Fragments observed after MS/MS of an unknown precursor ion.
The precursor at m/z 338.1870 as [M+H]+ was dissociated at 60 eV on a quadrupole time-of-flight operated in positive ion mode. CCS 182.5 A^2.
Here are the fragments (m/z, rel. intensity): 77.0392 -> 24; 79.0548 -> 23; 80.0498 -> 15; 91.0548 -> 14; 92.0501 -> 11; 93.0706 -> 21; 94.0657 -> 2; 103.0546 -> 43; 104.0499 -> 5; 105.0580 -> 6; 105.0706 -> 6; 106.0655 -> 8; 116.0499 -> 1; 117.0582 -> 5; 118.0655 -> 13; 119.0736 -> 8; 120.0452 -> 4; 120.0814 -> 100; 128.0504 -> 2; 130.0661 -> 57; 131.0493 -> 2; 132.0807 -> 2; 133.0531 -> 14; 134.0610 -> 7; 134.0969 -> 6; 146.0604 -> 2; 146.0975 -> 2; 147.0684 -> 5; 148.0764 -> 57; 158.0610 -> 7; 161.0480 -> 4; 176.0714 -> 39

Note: [M+H]+ assumed; M = 338.1870 - 1.0073 = 337.1797 Da.
Candidates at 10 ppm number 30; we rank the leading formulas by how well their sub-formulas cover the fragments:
C17H24FN3O3 -1.3 ppm, 100%
C20H23N3O2 +2.1 ppm, 100%
C15H24ClN7 +4.6 ppm, 100%
Fragment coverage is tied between C20H23N3O2 and C15H24ClN7; the assignment is C20H23N3O2 (+2.1 ppm, RDBE 11).
Fragment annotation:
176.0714 C10H10NO2+, loss of C10H14N2
148.0764 C9H10NO+, loss of C11H14N2O
133.0531 C8H7NO+, loss of C12H17N2O
130.0661 C9H8N+, loss of C11H16N2O2
120.0814 C8H10N+, loss of C12H14N2O2
103.0546 C8H7+, loss of C12H17N3O2
91.0548 C7H7+, loss of C13H17N3O2
80.0498 C5H6N+, loss of C15H18N2O2
77.0392 C6H5+, loss of C14H19N3O2
Observed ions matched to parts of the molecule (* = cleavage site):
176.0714 *C(=O)c1cc(=O)[nH]c2c1CCCC2
148.0764 *c1cc(=O)[nH]c2c1CCCC2
80.0498 *c1ccccn1
The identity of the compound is O=C(c1cc(=O)[nH]c2c1CCCC2)N1CCCC(c2ccccn2)C1, formula C20H23N3O2.
